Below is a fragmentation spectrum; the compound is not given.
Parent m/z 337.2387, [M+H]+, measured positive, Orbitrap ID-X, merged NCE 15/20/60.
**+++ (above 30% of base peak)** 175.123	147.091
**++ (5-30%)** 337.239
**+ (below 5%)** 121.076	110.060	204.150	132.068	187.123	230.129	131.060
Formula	C21H28N4
Smiles	c1ccc(N2CCN(Cc3cccnc3N3CCCCC3)CC2)cc1
Name	1-phenyl-4-{[2-(1-piperidinyl)-3-pyridinyl]methyl}piperazine
